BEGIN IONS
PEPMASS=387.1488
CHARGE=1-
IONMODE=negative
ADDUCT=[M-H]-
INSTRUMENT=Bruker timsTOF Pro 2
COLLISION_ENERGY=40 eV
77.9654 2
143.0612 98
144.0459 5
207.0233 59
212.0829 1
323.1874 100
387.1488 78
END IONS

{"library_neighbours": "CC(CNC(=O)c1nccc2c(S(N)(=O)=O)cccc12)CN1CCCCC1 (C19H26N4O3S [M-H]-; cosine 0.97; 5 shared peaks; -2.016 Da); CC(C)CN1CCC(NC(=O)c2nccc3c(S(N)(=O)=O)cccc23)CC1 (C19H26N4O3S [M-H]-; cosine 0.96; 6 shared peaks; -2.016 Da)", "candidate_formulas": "C15H28F3N2O2PS (-0.1 ppm), C19H24N4O3S (-2.2 ppm), C8H22F5N8O2P (+9.6 ppm); 118 CHNOPSFCl formulas within 10 ppm", "formula": "C19H24N4O3S", "name": "N-[1-(cyclopropylmethyl)piperidin-4-yl]-5-sulfamoylisoquinoline-1-carboxamide", "smiles": "NS(=O)(=O)c1cccc2c(C(=O)NC3CCN(CC4CC4)CC3)nccc12"}
